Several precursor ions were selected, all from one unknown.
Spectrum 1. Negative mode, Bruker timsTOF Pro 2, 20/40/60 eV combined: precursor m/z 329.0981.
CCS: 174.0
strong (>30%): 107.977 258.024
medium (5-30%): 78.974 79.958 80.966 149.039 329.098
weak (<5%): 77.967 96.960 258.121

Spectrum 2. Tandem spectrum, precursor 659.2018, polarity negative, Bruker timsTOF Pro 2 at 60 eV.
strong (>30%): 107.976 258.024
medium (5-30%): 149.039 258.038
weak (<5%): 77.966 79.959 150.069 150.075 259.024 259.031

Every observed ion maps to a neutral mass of 330.1054 from 329.0981 as [M-H]-; 330.1045 from 659.2018 as [2M-H]-.
formula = C14H19FN2O4S
fragments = from the [M-H]- precursor, 258.024 C10H9FNO4S-, 149.039 C4H9N2O2S-, 79.958 O3S-, 78.974 HNO2S-, 77.967 NO2S-
smiles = O=C(O)C(CNS(=O)(=O)N1CCCC1)Cc1cccc(F)c1
